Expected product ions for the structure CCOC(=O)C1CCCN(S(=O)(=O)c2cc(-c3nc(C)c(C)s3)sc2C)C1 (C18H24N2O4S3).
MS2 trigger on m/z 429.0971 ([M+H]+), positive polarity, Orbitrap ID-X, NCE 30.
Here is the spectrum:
208.025 100 C10H10NS2+
355.060 85 C15H19N2O2S3+
319.093 63
383.055 34 C16H19N2O3S3+
209.033 34 C10H11NS2+
429.097 32 C18H25N2O4S3+
271.986 24 C10H10NO2S3+
291.098 22
301.013 17 C11H13N2O2S3+
224.019 14 C10H10NOS2+
82.065 9 C5H8N+
210.040 9 C10H12NS2+
156.102 9 C8H14NO2+
222.040 9
158.117 8 C8H16NO2+
226.035 7 C10H12NOS2+
220.063 6 C8H14NO4S+
303.097 6
